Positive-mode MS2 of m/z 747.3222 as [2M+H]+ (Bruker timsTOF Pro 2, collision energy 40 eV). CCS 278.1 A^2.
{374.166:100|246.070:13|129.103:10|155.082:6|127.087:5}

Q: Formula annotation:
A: C18H23N5O2S
Q: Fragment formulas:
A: 246.070 C12H12N3OS+; 129.103 C6H13N2O+; 127.087 C6H11N2O+
Q: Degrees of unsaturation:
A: 10
Q: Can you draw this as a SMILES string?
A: CC1C(=O)N(C)CCN1C(=O)Nc1nnc(C(C)(C)c2ccccc2)s1
Q: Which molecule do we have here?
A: 2,4-dimethyl-3-oxo-N-[5-(2-phenylpropan-2-yl)-1,3,4-thiadiazol-2-yl]piperazine-1-carboxamide
